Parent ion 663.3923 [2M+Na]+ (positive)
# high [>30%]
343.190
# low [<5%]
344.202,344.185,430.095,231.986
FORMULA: C17H25FN4O
PRECURSOR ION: C34H50F2N8NaO2+
INSTRUMENT: Bruker timsTOF Pro 2
COLLISION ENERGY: 20 eV
CCS: 237.1
